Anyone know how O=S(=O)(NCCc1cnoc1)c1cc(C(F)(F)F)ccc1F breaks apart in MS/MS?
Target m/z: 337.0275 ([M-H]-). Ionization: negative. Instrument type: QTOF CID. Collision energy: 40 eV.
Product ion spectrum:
Peak m/z	77.965	143.012	145.027	154.011	158.022	163.017	174.017	178.028	201.978	221.984	241.990
Relative intensity	21	4	5	39	3	10	3	23	2	100	20
CCS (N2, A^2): 165.1
